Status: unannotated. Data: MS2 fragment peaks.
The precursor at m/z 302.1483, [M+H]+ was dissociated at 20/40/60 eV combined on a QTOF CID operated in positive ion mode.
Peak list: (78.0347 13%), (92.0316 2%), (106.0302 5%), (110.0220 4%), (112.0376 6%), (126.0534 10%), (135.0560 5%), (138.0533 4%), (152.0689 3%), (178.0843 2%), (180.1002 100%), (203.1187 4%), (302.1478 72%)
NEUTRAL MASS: 301.1402
FORMULA: C14H18F3N3O
SMILES: O=C(NCC1CCN(CC(F)(F)F)CC1)c1ccccn1
